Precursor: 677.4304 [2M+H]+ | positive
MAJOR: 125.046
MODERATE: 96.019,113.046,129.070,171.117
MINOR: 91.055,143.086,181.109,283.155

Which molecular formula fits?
C20H26N4O
Which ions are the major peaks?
181.109 C8H13N4O+, 171.117 C13H15+, 129.070 C10H9+, 125.046 C4H5N4O+, 96.019 C3H2N3O+
Output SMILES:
CC(C)(C)n1cnc(C(=O)N2CC3(CCCC3)C2c2ccccc2)n1
Exam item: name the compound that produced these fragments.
2-(1-tert-butyl-1H-1,2,4-triazole-3-carbonyl)-1-phenyl-2-azaspiro[3.4]octane
Instrument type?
Bruker timsTOF Pro 2
Collision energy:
60 eV
Collision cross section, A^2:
280.5
